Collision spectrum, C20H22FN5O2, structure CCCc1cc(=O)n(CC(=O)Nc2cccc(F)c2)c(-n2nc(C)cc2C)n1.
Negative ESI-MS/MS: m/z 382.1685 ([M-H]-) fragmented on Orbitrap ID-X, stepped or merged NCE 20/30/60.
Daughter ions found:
mid (5-30%): 95.0607; 120.0559; 135.0556; 286.1002 [C15H13FN3O2-]; 382.1691 [C20H21FN5O2-]. high (above 30% of base peak): 231.1248 [C12H15N4O-].
